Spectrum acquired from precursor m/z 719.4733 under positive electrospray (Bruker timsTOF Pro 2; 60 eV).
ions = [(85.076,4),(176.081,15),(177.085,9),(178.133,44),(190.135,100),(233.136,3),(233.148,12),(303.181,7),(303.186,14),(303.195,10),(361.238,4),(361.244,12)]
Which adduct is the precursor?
[2M+H]+
Predicted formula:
C19H29N5O2
Assign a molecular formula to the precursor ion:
C38H59N10O4+
Connectivity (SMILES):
CN1CCN(c2ccc(CNC(=O)N3CCC4(CCOC4)C3)cn2)CC1
